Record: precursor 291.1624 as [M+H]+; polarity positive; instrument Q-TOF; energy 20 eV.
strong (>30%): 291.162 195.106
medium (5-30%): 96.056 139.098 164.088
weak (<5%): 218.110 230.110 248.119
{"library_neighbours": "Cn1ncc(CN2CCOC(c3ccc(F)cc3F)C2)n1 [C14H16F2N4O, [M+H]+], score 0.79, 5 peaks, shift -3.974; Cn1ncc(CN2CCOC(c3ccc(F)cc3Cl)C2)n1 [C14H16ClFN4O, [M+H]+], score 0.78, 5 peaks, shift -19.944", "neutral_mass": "290.1543", "formula": "C15H19FN4O", "smiles": "Cc1cc(C2CN(Cc3cnn(C)n3)CCO2)ccc1F"}
